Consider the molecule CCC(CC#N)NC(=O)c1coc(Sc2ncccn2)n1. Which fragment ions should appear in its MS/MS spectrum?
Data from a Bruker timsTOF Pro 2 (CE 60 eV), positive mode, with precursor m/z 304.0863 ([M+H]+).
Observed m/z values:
high (over 30%) at m/z 79.0296 123.0016.
mid (5 to 30%) at m/z 106.0405 95.9907 71.9907 113.0174 92.0373 98.0063 69.9750.
low (up to 5%) at m/z 150.0125 84.9862 96.9859 178.0069 91.0296 83.9908 82.0658.
CCS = 165.8
